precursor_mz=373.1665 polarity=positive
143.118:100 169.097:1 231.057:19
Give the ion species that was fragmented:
[M+H]+
Neutral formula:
C19H21FN4O3
Assign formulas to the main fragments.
231.057 C12H8FN2O2+; 143.118 C7H15N2O+
What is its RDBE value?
11
What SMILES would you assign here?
C(=O)(Nc1ccc(Oc2ccc(F)cc2)nc1)N1CCN2CCOCC2C1
MS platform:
Orbitrap ID-X
Energy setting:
NCE 20%
